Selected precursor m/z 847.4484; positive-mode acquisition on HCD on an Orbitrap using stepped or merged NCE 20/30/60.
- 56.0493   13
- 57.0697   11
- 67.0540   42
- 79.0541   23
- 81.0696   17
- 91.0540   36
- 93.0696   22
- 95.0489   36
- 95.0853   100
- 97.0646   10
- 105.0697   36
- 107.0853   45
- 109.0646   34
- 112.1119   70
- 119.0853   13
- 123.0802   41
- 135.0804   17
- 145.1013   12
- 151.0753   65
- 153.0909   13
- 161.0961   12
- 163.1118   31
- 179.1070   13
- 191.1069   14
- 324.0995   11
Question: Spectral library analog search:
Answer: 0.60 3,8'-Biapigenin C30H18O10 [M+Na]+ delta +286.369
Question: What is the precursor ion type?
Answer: [M+H]+
Question: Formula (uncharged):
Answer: C46H62N4O11
Question: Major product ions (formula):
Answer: 119.0853 C9H11+; 112.1119 C7H14N+; 107.0853 C8H11+; 95.0853 C7H11+; 93.0696 C7H9+; 81.0696 C6H9+; 79.0541 C6H7+; 67.0540 C5H7+
Question: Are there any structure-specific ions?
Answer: 57.0697 = butyl cation
Question: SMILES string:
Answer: COC1C=COC2(C)Oc3c(C)c(O)c4c(O)c(c5c(c4c3C2=O)=NC2(CCN(CC(C)C)CC2)N=5)NC(=O)C(C)=CC=CC(C)C(O)C(C)C(O)C(C)C(OC(C)=O)C1C
Question: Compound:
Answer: rifabutin
